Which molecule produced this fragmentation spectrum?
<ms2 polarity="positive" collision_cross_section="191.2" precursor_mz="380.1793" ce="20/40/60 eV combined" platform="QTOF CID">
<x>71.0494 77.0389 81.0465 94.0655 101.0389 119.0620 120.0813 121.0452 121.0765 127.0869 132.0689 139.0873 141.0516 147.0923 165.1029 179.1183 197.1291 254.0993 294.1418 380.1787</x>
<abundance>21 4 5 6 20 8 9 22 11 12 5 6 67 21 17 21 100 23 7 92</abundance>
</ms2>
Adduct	[M+H]+
Formula	C19H23F2N3O3
Groups	amide, methoxy, benzene ring, pyrazole, aryl fluoride
Smiles	COCCn1cc(C2OCCC2C(=O)NCCc2c(F)cccc2F)cn1
